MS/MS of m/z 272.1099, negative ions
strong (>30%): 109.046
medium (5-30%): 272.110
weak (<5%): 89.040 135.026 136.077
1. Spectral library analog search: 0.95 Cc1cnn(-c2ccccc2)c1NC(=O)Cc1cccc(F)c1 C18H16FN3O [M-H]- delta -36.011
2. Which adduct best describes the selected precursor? [M-H]-
3. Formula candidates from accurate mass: C16H16FNO2 (+2.5 ppm), C6H14F3N7O2 (+3.9 ppm), C6H17F2N7OS (-4.2 ppm), C16H19NOS (-5.7 ppm), C11H19N3O3S (+9.0 ppm); 21 CHNOPSFCl formulas within 10 ppm
4. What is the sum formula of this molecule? C16H16FNO2
5. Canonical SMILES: COCc1cccc(NC(=O)Cc2cccc(F)c2)c1
6. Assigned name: 2-(3-fluorophenyl)-N-[3-(methoxymethyl)phenyl]acetamide
7. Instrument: Bruker timsTOF Pro 2
8. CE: 20/40/60 eV combined
